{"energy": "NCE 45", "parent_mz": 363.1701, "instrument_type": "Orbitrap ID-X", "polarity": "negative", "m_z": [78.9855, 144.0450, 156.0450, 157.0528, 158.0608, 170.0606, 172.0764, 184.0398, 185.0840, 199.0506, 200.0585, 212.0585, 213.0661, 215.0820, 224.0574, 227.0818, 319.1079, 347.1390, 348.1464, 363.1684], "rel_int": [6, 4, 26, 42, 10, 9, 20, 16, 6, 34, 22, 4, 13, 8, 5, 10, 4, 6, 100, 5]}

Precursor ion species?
[M-H]-
Computed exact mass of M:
364.1787
Molecular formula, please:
C22H24N2O3
Unsaturation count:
12
Write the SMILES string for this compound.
CCOc1ccccc1CCNC(=O)C=Cc1c[nH]c2c(OC)cccc12
